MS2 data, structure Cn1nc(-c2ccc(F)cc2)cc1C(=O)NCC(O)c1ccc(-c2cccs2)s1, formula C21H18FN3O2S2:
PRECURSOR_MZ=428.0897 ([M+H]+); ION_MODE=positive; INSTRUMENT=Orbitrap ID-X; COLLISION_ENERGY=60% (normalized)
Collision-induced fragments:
234.0045: 19 C11H8NOS2+, 215.9940: 14 C11H6NS2+, 207.0566: 14, 207.0175: 7, 203.0616: 100 C11H8FN2O+, 190.9984: 8 C10H7S2+, 178.9985: 7 C9H7S2+, 177.0825: 40 C10H10FN2+, 175.0668: 17 C10H8FN2+, 173.0296: 9, 136.0557: 7, 134.0400: 55
